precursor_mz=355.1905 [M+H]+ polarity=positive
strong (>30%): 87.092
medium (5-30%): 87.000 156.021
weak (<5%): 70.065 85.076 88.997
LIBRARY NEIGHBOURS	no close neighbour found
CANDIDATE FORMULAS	C13H28FN4O4P (0.0 ppm), C14H30N2O6S (+2.2 ppm), C17H27ClN4O2 (+2.7 ppm), C10H24ClFN10O (+7.1 ppm), C18H30N2OS2 (+9.2 ppm); 49 CHNOPSFCl formulas within 10 ppm
FORMULA	C17H27ClN4O2
SMILES	CCC(C)(C)N1CCN(C(=O)NCc2cnc(OC)c(Cl)c2)CC1
INSTRUMENT	Bruker timsTOF Pro 2
COLLISION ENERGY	60 eV
CCS	180.0
